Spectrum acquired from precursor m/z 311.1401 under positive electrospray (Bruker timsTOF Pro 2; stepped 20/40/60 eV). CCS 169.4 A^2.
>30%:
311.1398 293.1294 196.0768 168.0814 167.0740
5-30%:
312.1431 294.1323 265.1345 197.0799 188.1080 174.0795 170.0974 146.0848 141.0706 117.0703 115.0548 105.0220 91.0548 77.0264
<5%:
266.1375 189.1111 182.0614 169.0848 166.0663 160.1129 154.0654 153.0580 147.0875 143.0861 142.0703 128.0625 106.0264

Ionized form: [M+H]+. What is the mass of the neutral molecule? 310.1317. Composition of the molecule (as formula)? C18H18N2O3. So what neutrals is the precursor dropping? H2O (water) to 293.1294, CH2O2 (formic acid (or H2O + CO)) to 265.1345. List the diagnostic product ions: 91.0548 = benzyl/tropylium. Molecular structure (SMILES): O=C(O)c1ccc(C(=O)N2CCCC2Cc2ccccc2)cn1.
